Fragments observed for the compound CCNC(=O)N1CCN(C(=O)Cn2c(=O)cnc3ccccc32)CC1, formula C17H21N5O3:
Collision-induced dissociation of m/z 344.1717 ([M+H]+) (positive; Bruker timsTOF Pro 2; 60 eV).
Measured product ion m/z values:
mz,intensity
77.040,4
87.093,6
104.051,12
131.061,100
159.056,3
CCS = 173.8
